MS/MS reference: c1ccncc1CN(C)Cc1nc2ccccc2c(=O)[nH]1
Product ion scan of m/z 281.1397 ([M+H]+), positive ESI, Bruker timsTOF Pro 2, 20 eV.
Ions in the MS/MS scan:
92.0501|12 = C6H6N+;
94.0657|4 = C6H8N+;
135.0922|100 = C8H11N2+;
188.0834|12 = C10H10N3O+;
238.0977|4;
281.1406|52 = C16H17N4O+
CCS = 161.0
